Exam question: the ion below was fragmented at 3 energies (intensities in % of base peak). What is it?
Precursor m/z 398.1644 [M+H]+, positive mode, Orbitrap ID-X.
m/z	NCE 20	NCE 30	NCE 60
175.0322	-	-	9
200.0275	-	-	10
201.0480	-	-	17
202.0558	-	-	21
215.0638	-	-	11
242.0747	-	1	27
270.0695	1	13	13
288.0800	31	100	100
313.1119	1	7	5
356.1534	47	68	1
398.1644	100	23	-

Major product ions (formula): 356.1534 C18H22N5OS+; 270.0695 C14H12N3OS+; 242.0747 C13H12N3S+. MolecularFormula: C20H23N5O2S. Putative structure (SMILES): C1CN(C(=O)c2cc(C(C)C)n(-c3nc4ccccc4s3)n2)CCN1C(C)=O.
